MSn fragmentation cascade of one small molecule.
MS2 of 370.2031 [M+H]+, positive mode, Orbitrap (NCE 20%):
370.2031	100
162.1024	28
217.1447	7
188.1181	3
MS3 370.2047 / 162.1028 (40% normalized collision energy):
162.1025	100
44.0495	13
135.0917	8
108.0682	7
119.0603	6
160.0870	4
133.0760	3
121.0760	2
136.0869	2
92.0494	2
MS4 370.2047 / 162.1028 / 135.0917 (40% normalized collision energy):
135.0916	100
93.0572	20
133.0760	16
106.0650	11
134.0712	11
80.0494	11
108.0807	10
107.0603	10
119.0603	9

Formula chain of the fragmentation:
C20H25FN5O+, minus C11H13FN2O gives C9H12N3+, minus CHN gives C8H11N2+
1. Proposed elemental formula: C20H24FN5O
2. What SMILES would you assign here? O=C(CN1CCN(c2ccc(C3CC3)nn2)CC1)NCc1ccc(F)cc1
